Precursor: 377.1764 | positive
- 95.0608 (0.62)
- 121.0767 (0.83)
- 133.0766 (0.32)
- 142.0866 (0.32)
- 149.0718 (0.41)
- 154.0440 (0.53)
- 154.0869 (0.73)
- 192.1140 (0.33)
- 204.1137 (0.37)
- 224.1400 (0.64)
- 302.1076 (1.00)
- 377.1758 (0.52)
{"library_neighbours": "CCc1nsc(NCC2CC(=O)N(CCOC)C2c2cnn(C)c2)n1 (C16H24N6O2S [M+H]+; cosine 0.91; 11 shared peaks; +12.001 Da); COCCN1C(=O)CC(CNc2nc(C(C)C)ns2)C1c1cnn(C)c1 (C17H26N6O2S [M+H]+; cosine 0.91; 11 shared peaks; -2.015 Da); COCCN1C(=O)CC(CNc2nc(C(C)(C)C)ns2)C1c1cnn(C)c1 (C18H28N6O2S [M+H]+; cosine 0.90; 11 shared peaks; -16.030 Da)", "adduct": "[M+H]+", "formula": "C17H24N6O2S", "fragments": "302.1076 C14H16N5OS+; 224.1400 C11H18N3O2+; 204.1137 C11H14N3O+; 154.0869 C8H12NO2+; 154.0440 C6H8N3S+; 149.0718 C8H9N2O+; 121.0767 C7H9N2+; 95.0608 C5H7N2+", "smiles": "COCCN1C(=O)CC(CNc2nc(C3CC3)ns2)C1c1cnn(C)c1", "instrument": "Bruker timsTOF Pro 2", "collision_energy": "20/40/60 eV combined", "ccs": "188.7"}
